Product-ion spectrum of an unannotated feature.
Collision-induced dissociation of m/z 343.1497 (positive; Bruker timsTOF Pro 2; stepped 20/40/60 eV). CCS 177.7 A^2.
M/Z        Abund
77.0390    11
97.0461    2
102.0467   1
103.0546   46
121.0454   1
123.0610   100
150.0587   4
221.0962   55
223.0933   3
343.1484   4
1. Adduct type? [M+H]+
2. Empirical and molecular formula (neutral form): C16H23FN2O3S
3. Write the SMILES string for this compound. c1cc(F)ccc1C(C)N(C)CC(=O)NC1(C)CCS(=O)(=O)C1
4. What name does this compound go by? 2-{[1-(4-fluorophenyl)ethyl](methyl)amino}-N-(3-methyl-1,1-dioxo-1lambda6-thiolan-3-yl)acetamide
